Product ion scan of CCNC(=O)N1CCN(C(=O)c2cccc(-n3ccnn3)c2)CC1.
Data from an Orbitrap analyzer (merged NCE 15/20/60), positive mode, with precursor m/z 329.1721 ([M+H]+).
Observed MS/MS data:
57.070:3 65.038:5 72.081:5[C4H10N+] 75.023:21[C6H3+] 89.038:21[C7H5+] 96.044:10[C5H6NO+] 116.049:61[C8H6N+] 124.039:31[C6H6NO2+] 128.143:5 130.040:7[C7H4N3+] 134.060:30[C8H8NO+] 144.044:58[C9H6NO+] 157.051:9[C8H5N4+] 172.050:7[C9H6N3O+] 201.077:14[C10H9N4O+] 230.129:12[C13H16N3O+] 251.175:68 258.135:100[C13H16N5O+] 301.141:13[C14H17N6O2+] 329.172:9[C16H21N6O2+]
